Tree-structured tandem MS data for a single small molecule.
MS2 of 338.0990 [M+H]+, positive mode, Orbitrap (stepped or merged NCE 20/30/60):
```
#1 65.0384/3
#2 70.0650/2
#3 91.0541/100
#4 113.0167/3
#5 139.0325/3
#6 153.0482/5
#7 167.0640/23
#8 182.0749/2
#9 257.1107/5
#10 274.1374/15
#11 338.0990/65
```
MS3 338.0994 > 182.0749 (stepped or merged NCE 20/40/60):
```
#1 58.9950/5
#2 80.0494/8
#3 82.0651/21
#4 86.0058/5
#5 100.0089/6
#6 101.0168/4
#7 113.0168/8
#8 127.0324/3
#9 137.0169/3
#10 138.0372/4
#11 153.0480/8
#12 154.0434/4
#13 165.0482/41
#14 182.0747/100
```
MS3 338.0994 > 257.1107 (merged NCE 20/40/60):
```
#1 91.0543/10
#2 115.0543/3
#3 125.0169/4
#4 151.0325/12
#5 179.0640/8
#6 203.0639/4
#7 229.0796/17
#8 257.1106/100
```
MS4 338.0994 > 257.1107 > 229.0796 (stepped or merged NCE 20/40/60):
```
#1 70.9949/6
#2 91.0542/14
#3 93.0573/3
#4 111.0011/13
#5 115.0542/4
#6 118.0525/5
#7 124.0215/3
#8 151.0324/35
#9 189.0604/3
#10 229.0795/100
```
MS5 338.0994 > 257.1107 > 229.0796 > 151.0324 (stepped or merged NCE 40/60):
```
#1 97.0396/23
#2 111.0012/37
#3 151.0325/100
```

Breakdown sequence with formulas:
C15H20N3O2S2+ -(C7H8O2S)-> C8H12N3S+
formula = C15H19N3O2S2
smiles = O=S(=O)(Cc1ccccc1)NCC1CCCN1c1nccs1
